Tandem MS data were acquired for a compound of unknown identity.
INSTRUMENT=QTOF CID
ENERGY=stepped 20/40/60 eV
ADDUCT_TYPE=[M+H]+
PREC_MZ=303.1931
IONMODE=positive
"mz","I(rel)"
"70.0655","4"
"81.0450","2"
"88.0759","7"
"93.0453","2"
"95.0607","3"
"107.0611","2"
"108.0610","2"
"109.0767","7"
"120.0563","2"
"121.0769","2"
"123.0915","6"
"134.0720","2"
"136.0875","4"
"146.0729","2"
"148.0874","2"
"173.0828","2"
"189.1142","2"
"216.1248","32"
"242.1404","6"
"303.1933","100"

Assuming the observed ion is [M+H]+, M is 303.1931 - 1.0073 = 302.1858 Da.
Q: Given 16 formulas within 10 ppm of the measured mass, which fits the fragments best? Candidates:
C15H22N6O +1.0 ppm, 91%
C12H23FN6O2 -2.7 ppm, 39%
C10H22F4N6 +5.3 ppm, 45%
C14H26N2O5 +5.5 ppm, 71%
Record: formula C15H22N6O; mass accuracy +1.0 ppm; RDBE 8; chosen by fragment support.
Annotated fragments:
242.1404 C13H16N5+, loss of C2H7NO
216.1248 C11H14N5+, loss of C4H9NO
136.0875 C7H10N3+, loss of C8H13N3O
109.0767 C6H9N2+, loss of C9H14N4O
95.0607 C5H7N2+, loss of C10H16N4O
88.0759 C4H10NO+, loss of C11H13N5
70.0655 C4H8N+, loss of C11H15N5O
Bond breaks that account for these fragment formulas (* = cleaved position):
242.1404 *CCN(CC*)c1cncc(-n2nc(C)cc2C)n1
109.0767 *CCN1CCN(*)CC1
95.0607 *n1nc(C)cc1C
Taken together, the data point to 2-{4-[6-(3,5-dimethyl-1H-pyrazol-1-yl)pyrazin-2-yl]piperazin-1-yl}ethan-1-ol (C15H22N6O; Cc1cc(C)n(-c2cncc(N3CCN(CCO)CC3)n2)n1).
